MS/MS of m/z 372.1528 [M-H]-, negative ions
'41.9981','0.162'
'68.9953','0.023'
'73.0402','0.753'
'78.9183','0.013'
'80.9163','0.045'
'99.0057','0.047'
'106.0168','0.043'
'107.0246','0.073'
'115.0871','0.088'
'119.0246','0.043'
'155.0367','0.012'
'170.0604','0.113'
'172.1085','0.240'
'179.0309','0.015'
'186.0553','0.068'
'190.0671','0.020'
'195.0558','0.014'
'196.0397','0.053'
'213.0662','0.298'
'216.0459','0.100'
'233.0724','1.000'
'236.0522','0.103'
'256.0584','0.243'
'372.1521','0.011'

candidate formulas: C14H23N5O7 (+0.9 ppm), C12H25F2N5O4S (+1.5 ppm), C17H22F3N3O3 (-3.3 ppm); 39 CHNOPSFCl formulas within 5 ppm
formula: C17H22F3N3O3
diagnostic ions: 41.9981 = cyanate
smiles: CC(C)(C)NC(=O)NC(=O)CNC1Cc2ccccc2OC1C(F)(F)F
instrument: Orbitrap ID-X
collision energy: NCE 30%
